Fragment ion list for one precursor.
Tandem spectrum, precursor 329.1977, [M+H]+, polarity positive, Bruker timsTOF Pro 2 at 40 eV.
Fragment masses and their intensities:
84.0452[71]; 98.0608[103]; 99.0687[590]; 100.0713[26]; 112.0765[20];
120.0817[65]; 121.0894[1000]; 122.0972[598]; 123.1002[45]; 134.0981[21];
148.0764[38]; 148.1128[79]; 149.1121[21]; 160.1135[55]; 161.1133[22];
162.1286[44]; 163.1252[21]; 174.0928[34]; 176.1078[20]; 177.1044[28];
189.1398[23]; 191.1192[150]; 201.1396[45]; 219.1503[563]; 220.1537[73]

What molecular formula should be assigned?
C18H24N4O2
Annotation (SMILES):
Cc1cc(C)nc(CN2CCOC(C)C2c2nc(C3CC3)no2)c1
